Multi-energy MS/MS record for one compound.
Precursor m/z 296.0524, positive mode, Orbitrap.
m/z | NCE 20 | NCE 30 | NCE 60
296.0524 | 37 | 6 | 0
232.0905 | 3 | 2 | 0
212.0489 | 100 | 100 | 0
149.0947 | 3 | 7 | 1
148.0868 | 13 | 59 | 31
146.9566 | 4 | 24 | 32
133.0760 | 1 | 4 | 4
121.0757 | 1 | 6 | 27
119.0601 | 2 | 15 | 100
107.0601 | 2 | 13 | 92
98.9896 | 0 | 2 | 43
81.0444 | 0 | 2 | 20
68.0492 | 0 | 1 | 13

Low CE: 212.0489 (C8H10N3O2S+) most intense. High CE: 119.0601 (C7H7N2+) most intense.
Adduct: [M+H]+
Formula: C12H13N3O2S2
Smiles: C1(c2cnccn2)CCN(S(=O)(=O)c2cccs2)C1
